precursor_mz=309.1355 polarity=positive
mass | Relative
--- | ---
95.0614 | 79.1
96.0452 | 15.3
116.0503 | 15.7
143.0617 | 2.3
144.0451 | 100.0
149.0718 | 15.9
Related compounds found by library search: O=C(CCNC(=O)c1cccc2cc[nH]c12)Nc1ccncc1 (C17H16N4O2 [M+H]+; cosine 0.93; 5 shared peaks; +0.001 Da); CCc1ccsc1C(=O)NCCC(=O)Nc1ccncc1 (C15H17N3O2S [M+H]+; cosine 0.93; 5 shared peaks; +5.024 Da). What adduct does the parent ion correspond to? [M+H]+. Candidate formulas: C14H17FN4O3 (-0.8 ppm), C17H16N4O2 (+2.9 ppm), C14H26ClO3P (-8.4 ppm); 35 CHNOPSFCl formulas within 10 ppm. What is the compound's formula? C17H16N4O2. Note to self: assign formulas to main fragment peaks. 149.0718 C8H9N2O+, 144.0451 C9H6NO+, 116.0503 C8H6N+, 95.0614 C5H7N2+. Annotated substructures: amide, benzene ring, pyridine, indole. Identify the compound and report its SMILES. O=C(CCNC(=O)c1ccc2[nH]ccc2c1)Nc1ccncc1. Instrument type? Bruker timsTOF Pro 2. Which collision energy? 40 eV. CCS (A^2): 179.5.
